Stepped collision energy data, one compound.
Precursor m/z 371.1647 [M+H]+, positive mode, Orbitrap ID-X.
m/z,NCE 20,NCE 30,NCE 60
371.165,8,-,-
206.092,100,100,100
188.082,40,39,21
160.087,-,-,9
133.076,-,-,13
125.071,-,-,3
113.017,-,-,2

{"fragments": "188.082 C10H10N3O+", "formula": "C18H22N6OS", "smiles": "Cc1cc(C)n2nc(C)c(C(=O)NC3CCN(c4nccs4)CC3)c2n1"}
